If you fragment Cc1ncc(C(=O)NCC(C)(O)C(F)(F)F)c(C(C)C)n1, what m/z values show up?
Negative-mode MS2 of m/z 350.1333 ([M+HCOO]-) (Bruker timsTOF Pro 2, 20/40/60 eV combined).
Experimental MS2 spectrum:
# intense
234.125 / 304.128
# moderate
98.025
# faint
70.030
